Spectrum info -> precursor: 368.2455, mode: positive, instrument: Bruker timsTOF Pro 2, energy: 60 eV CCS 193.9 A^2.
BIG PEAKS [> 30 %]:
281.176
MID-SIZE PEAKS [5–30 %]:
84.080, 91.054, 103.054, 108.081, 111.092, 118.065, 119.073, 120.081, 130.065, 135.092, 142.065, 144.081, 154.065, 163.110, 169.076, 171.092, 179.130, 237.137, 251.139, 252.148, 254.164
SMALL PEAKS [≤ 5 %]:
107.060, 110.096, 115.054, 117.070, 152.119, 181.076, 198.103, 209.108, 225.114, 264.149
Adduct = [M+H]+
Formula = C21H29N5O
Smiles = c1ccc(C(CNc2cc(N3CCCCC3)ncn2)N2CCOCC2)cc1
Name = N-[2-(morpholin-4-yl)-2-phenylethyl]-6-(piperidin-1-yl)pyrimidin-4-amine
